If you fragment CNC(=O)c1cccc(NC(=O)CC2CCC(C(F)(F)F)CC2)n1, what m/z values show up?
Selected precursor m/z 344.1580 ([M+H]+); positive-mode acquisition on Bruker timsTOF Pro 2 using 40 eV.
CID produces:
strong (>30%): 93.0449 [C5H5N2+]; 121.0399 [C6H5N2O+]; 134.0714 [C7H8N3+]; 145.0826 [C8H11F2+]; 152.0820 [C7H10N3O+]. medium (5-30%): 125.0764 [C8H10F+]; 135.0556 [C7H7N2O+]; 165.0887 [C8H12F3+]; 193.0834 [C9H12F3O+]; 326.1477 [C16H19F3N3O+]. weak (<5%): 97.0452 [C6H6F+]; 104.0136 [C6H2NO+]; 107.0606 [C6H7N2+]; 111.0563; 267.1101 [C14H14F3N2+]; 308.1373.
CCS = 183.2
